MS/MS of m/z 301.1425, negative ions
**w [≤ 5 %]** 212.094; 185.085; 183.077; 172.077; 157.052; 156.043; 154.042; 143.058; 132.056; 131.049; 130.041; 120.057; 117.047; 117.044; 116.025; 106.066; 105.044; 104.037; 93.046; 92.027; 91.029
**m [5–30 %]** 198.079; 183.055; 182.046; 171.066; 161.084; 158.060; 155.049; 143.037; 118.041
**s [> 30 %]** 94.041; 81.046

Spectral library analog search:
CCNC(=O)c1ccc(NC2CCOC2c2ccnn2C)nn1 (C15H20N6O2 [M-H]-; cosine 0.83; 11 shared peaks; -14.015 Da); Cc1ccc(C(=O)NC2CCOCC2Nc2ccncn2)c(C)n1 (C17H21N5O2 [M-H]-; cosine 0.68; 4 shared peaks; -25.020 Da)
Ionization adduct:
[M-H]-
Monoisotopic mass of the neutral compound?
302.1491
MolecularFormula:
C14H18N6O2
Give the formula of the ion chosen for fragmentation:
C14H17N6O2-
Substructures:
amide; pyrazole
Common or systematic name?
N-methyl-6-{[(2S,3S)-2-(1-methyl-1H-pyrazol-5-yl)oxolan-3-yl]amino}pyridazine-3-carboxamide
Structure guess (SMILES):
CNC(=O)c1ccc(NC2CCOC2c2ccnn2C)nn1
Which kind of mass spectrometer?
Bruker timsTOF Pro 2
Which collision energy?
60 eV
Collision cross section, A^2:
173.8
